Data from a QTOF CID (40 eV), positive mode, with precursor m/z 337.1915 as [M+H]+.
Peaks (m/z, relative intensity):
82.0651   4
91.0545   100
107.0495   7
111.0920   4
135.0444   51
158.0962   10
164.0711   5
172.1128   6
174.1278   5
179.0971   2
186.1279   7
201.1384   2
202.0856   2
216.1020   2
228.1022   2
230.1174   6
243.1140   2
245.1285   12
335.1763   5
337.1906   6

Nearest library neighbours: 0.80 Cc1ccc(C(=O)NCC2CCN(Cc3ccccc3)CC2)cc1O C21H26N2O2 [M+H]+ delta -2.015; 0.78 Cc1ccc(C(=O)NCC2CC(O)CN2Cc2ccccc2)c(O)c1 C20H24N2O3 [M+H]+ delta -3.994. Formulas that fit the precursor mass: C21H24N2O2 (+1.3 ppm), C15H30Cl2N4 (-1.6 ppm), C10H24N8O5 (-8.2 ppm); 32 CHNOPSFCl formulas within 10 ppm. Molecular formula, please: C21H24N2O2. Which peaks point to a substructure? 91.0545 = benzyl/tropylium. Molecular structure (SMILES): O=C(O)c1ccc(CN2CC3CCN(Cc4ccccc4)C3C2)cc1.
